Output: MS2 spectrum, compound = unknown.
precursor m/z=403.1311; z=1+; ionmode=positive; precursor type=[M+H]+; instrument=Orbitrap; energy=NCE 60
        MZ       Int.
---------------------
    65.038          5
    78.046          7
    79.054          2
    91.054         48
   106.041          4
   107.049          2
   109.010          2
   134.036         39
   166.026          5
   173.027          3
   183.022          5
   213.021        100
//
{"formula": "C20H22N2O5S", "groups": "amide; lactam; methoxy; benzene ring", "smiles": "c1cc(S(C)(=O)=O)cc(C(=O)NC2CCN(Cc3ccccc3)C2=O)c1OC"}
